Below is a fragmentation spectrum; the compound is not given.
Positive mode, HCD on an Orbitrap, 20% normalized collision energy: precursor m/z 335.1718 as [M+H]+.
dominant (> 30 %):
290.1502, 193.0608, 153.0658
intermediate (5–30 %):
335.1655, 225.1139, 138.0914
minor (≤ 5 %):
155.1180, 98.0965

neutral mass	334.1641
fragments	290.1502 C15H20N3O3+, 193.0608 C9H9N2O3+, 153.0658 C7H9N2O2+
formula	C16H22N4O4
rdbe	8
groups	ester; amide; methoxy; secondary amine; pyridine
smiles	COC(=O)c1cccc(NC(=O)CNC2(C(N)=O)CCCCC2)n1
